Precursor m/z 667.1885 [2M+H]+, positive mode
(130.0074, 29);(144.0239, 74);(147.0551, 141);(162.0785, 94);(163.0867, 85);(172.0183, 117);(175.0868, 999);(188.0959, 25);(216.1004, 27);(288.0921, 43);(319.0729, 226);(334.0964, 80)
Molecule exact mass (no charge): 333.0896
Best-fit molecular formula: C14H15N5O3S
Major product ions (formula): 288.0921 C13H14N5OS+, 175.0868 C10H11N2O+, 163.0867 C9H11N2O+, 147.0551 C8H7N2O+
Which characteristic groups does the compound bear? benzene ring
Give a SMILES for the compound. CCOc1ccc(-c2noc(Cn3cnnc3S(C)=O)n2)cc1
Compound: 3-(4-ethoxyphenyl)-5-[(3-methanesulfinyl-4H-1,2,4-triazol-4-yl)methyl]-1,2,4-oxadiazole
MS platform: Bruker timsTOF Pro 2
Collision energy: 60 eV
Collision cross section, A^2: 248.5
